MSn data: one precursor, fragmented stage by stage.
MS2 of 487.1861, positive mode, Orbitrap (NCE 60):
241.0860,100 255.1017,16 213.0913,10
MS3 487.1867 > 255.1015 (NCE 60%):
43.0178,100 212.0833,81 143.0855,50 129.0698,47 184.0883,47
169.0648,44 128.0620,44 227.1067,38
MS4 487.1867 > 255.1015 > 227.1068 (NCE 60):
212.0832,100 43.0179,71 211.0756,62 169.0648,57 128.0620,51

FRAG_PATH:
C28H27N2O6+ -(C12H12N2O3)-> C16H15O3+ -(CO)-> C15H15O2+
Adduct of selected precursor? [M+H]+
Chemical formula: C28H26N2O6
What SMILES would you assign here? Cc1oc2cc3oc(=O)c(CCC(=O)NC(Cc4c[nH]c5ccccc45)C(=O)O)c(C)c3cc2c1C
Name: EiM07-28450
